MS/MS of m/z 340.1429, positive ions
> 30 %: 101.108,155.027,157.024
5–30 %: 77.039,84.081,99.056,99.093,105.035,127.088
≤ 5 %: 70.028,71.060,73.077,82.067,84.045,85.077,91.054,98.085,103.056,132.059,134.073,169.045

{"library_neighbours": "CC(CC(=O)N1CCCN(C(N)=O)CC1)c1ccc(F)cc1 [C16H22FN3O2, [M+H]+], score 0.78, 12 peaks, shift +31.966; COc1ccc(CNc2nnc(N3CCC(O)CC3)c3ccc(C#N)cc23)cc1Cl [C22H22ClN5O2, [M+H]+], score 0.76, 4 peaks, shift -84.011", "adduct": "[M+H]+", "neutral_mass": "339.1350", "formula": "C16H22ClN3O3", "smiles": "COc1ccc(CCC(=O)N2CCCN(C(N)=O)CC2)cc1Cl", "instrument": "Bruker timsTOF Pro 2", "collision_energy": "60 eV", "ccs": "167.2"}
